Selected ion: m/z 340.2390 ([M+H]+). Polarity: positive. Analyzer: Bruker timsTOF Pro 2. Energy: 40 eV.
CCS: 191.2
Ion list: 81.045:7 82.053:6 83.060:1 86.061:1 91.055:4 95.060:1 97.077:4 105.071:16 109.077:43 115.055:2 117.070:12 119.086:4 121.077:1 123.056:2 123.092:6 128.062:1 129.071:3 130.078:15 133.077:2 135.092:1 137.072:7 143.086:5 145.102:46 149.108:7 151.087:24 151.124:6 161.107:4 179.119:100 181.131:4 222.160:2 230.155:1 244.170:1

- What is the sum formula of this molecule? C21H29N3O
- Enter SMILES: CCn1ccnc1C1OCCCC1NC1CC(c2cccc(C)c2)C1
- Compound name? (2S,3S)-2-(1-ethyl-1H-imidazol-2-yl)-N-[3-(3-methylphenyl)cyclobutyl]oxan-3-amine
